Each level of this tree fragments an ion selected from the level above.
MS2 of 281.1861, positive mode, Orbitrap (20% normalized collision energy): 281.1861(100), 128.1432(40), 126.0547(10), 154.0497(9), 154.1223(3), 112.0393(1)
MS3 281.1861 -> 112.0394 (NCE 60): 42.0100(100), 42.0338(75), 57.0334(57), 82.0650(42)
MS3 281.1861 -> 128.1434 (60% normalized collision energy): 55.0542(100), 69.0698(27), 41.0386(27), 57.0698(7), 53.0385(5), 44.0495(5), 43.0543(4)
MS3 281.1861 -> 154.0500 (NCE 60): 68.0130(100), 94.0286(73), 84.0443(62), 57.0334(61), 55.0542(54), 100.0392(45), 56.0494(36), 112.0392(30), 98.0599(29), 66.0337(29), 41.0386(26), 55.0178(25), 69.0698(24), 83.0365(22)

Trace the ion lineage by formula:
C15H25N2O3+ -(C10H19NO)-> C5H6NO2+
C15H25N2O3+ -(C7H7NO3)-> C8H18N+
C15H25N2O3+ -(C8H17N)-> C7H8NO3+
Ionization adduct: [M+H]+. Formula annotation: C15H24N2O3. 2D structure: CCC1CCCN(C(=O)CCc2cc(OC)no2)CC1.
